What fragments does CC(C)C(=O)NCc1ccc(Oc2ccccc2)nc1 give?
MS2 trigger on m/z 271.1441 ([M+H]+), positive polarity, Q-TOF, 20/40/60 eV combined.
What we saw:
Peak m/z,norm. int.
77.039,60
80.050,45
104.050,26
108.045,104
108.069,31
129.069,32
156.082,57
184.076,248
199.087,53
271.145,999
